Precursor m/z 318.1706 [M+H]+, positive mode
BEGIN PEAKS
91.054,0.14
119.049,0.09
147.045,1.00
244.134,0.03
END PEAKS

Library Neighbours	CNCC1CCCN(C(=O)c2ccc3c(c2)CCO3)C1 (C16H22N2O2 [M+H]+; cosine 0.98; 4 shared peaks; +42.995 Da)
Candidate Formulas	C18H23NO4 (+1.9 ppm), C13H24ClN5O2 (+4.6 ppm), C8H25Cl2N9 (+7.3 ppm); 26 CHNOPSFCl formulas within 10 ppm
Formula	C18H23NO4
Fragments	147.045 C9H7O2+, 119.049 C8H7O+, 91.054 C7H7+
Rdbe	8
Smiles	CCOC(=O)C1(NC(=O)c2ccc3c(c2)CCO3)CCCCC1
Instrument	Bruker timsTOF Pro 2
Collision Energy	stepped 20/40/60 eV
Ccs	176.1
